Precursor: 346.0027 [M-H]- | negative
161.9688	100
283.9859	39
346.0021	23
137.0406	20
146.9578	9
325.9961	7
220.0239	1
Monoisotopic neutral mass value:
347.0098
What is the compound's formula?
C13H11F2NO4S2
SMILES:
O=C(O)CC(NS(=O)(=O)c1ccsc1)c1ccc(F)cc1F
Instrument:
Bruker timsTOF Pro 2
Collision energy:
20 eV
Collision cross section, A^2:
178.7
